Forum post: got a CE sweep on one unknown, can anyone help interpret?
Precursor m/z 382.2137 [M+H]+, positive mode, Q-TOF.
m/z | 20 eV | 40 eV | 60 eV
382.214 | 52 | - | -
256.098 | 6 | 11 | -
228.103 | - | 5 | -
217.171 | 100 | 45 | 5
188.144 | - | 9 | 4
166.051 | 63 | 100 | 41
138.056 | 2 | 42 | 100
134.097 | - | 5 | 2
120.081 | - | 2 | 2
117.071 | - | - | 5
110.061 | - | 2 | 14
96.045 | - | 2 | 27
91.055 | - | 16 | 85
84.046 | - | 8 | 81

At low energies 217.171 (C14H21N2+) dominates the spectrum; 138.056 (C7H8NO2+) does so at high energies.
Major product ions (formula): 256.098 C15H14NO3+, 217.171 C14H21N2+, 166.051 C8H8NO3+, 138.056 C7H8NO2+, 110.061 C6H8NO+, 96.045 C5H6NO+, 91.055 C7H7+, 84.046 C4H6NO+. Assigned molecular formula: C22H27N3O3. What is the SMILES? Cc1cc(O)cc(=O)n1CC(=O)N1CCC2(CCN(Cc3ccccc3)C2)C1. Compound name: 1-(2-{7-benzyl-2,7-diazaspiro[4.4]nonan-2-yl}-2-oxoethyl)-4-hydroxy-6-methyl-1,2-dihydropyridin-2-one.
